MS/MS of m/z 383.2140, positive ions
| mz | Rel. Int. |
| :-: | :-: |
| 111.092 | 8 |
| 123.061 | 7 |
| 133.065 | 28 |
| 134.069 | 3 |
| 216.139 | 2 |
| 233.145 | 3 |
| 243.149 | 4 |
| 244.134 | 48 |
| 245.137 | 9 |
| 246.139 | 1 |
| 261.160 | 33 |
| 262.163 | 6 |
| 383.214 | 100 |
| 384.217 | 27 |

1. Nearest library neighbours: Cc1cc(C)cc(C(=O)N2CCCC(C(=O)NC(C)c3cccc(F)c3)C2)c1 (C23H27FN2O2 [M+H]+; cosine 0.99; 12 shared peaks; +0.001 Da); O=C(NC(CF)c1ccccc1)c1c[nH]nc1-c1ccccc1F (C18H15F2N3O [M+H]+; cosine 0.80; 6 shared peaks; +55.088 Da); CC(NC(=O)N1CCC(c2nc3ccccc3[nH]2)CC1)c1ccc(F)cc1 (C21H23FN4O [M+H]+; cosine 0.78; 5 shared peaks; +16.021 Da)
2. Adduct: [M+H]+
3. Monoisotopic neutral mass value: 382.2057
4. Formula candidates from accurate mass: C15H34N4O3S2 (-1.3 ppm), C23H27FN2O2 (+2.8 ppm), C15H31FN4O4S (+4.5 ppm), C11H30N10OS2 (+5.7 ppm); 54 CHNOPSFCl formulas within 10 ppm
5. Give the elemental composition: C23H27FN2O2
6. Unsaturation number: 11
7. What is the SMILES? Cc1cc(C)cc(C(=O)N2CCCC(C(=O)NC(C)c3ccccc3F)C2)c1
8. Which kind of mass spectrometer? Bruker timsTOF Pro 2
9. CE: 20 eV
10. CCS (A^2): 200.8
